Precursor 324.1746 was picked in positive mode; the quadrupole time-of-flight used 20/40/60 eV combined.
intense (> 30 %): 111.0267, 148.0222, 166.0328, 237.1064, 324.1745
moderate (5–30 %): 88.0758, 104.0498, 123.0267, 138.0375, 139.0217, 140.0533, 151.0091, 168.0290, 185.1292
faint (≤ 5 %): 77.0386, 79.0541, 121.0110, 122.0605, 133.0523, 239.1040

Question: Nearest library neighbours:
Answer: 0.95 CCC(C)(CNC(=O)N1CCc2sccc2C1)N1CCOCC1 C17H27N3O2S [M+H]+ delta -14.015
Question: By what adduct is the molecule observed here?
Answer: [M+H]+
Question: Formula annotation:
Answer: C16H25N3O2S
Question: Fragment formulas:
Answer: 237.1064 C12H17N2OS+; 185.1292 C9H17N2O2+; 166.0328 C8H8NOS+; 151.0091 C7H5NOS+; 148.0222 C8H6NS+; 123.0267 C7H7S+; 111.0267 C6H7S+; 88.0758 C4H10NO+
Question: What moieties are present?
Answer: tertiary amine; urea; morpholine; thiophene
Question: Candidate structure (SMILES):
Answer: CC(C)(CNC(=O)N1CCc2sccc2C1)N1CCOCC1
